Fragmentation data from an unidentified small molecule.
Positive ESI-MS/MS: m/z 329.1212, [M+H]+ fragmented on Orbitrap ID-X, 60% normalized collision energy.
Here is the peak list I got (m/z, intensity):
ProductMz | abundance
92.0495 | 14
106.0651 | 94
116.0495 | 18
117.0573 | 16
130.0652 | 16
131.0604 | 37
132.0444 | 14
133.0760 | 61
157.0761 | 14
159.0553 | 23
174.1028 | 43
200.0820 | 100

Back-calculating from [M+H]+, 329.1212 - 1.0073 yields a neutral mass of 328.1139 Da.
Mass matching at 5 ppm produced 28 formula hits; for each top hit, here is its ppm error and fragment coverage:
C17H14F2N4O +1.1 ppm, 100%
C12H12N10O2 -1.7 ppm, 100%
C14H15F3N4O2 -2.4 ppm, 100%
C13H21N4O2PS +5.0 ppm, 100%
Product-ion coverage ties C17H14F2N4O with C12H12N10O2; formula assigned as C17H14F2N4O (+1.1 ppm, RDBE 12).
Interpreting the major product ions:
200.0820 C11H10N3O+, loss of C6H5F2N
174.1028 C10H12N3+, loss of C7H3F2NO
157.0761 C10H9N2+, loss of C7H6F2N2O
92.0495 C6H6N+, loss of C11H9F2N3O
Match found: C17H14F2N4O / Cc1cc(NC(=O)Nc2ccc(F)c(F)c2)n(-c2ccccc2)n1
Superclass/class: Azoles / Pyrazoles
